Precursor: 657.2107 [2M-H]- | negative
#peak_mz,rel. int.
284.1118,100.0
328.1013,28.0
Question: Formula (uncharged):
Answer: C18H19NO3S
Question: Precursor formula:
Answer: C36H37N2O6S2-
Question: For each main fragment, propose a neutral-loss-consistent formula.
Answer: 328.1013 C18H18NO3S-; 284.1118 C17H18NOS-
Question: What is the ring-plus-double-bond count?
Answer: 10
Question: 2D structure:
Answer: CCc1sc(C(=O)N2CCC(C(=O)O)c3ccccc32)cc1C
Question: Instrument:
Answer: Bruker timsTOF Pro 2
Question: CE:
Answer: 20 eV
Question: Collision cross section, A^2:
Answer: 245.7
